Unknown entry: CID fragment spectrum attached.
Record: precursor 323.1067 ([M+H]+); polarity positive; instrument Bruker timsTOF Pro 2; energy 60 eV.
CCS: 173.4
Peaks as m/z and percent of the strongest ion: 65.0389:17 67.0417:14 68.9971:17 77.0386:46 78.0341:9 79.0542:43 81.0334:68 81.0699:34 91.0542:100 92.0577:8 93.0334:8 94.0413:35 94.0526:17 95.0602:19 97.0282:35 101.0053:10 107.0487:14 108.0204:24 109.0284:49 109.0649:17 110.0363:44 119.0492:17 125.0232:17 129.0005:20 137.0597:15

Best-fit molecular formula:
C15H18N2O4S
Tentative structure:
CCOc1ccc(OCC)c(S(=O)(=O)Nc2ccccn2)c1
